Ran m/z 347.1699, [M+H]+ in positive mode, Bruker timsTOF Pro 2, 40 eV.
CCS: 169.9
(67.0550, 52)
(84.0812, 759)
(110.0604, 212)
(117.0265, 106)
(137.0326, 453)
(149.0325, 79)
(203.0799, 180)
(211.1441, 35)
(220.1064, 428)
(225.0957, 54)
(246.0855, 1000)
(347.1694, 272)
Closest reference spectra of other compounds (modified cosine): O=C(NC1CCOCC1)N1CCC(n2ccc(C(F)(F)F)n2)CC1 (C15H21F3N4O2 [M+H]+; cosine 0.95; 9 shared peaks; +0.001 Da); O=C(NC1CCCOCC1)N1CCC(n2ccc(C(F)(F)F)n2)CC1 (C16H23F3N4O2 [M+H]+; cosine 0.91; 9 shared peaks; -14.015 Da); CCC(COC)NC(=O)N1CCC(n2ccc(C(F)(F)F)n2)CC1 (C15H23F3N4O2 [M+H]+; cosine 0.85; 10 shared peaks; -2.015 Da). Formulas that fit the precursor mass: C14H28F2O5S (+0.2 ppm), C8H21F3N10S (+0.8 ppm), C15H21F3N4O2 (+2.8 ppm); 57 CHNOPSFCl formulas within 10 ppm. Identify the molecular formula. C15H21F3N4O2. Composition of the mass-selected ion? C15H22F3N4O2+. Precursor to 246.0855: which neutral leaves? C5H11NO. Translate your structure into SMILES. O=C(NC1CCCOC1)N1CCC(n2ccc(C(F)(F)F)n2)CC1.
